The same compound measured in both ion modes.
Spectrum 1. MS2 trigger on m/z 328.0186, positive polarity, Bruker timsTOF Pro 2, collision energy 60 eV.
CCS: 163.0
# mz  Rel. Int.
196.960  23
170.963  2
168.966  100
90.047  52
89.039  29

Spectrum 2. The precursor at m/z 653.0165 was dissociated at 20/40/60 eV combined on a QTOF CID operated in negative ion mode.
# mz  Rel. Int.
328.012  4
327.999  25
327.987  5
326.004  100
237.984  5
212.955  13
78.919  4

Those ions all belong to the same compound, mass 327.0113 from 328.0186 as [M+H]+, 327.0119 from 653.0165 as [2M-H]-.
From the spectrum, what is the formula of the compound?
C13H14BrNO4
Which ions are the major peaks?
from the [M+H]+ precursor, 196.960 C8H6BrO+, 168.966 C7H6Br+, 90.047 C7H6+, 89.039 C7H5+
Assigned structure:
Cc1cc(Br)ccc1C(=O)N1CCOC(C(=O)O)C1
